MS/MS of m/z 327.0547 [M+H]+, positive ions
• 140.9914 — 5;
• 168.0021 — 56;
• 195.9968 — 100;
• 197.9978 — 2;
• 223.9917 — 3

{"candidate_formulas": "C14H12ClFN2O4 (+1.4 ppm), C14H14O7S (+4.3 ppm), C15H10F4N2S (-8.2 ppm), C9H14F4O6S (+8.3 ppm), C15H15FO3S2 (+8.5 ppm); 101 CHNOPSFCl formulas within 10 ppm", "formula": "C14H12ClFN2O4", "rdbe": "9", "groups": "amide, alcohol, benzene ring, pyrrolidine, aryl fluoride, aryl chloride", "smiles": "O=C(c1cc(-c2cccc(Cl)c2F)no1)N1CC(O)C(O)C1", "instrument": "Bruker timsTOF Pro 2", "collision_energy": "40 eV", "ccs": "175.2"}
